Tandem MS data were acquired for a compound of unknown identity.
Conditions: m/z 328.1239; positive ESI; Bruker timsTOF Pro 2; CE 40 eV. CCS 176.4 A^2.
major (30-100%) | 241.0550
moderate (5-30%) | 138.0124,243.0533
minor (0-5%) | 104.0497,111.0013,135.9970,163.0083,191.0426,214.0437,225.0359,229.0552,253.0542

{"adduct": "[M+H]+", "formula": "C16H17N5OS", "smiles": "CON(C)C1CN(c2ncnc3c(-c4ccccc4)nsc23)C1", "name": "N-methoxy-N-methyl-1-{3-phenyl-[1,2]thiazolo[4,5-d]pyrimidin-7-yl}azetidin-3-amine"}
